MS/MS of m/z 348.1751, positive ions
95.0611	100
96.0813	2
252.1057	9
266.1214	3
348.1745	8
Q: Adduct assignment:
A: [M+H]+
Q: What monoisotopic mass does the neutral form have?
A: 347.1667
Q: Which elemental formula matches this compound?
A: C18H25N3O2S
Q: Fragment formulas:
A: 266.1214 C14H20NO2S+, 252.1057 C13H18NO2S+, 95.0611 C5H7N2+
Q: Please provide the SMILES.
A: Cc1ccc(S(=O)(=O)C2CCCCC2NCc2cnn(C)c2)cc1
Q: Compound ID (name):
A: N-[(1-methyl-1H-pyrazol-4-yl)methyl]-2-(4-methylbenzenesulfonyl)cyclohexan-1-amine
Q: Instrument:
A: Bruker timsTOF Pro 2
Q: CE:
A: 20 eV
Q: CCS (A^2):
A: 185.3
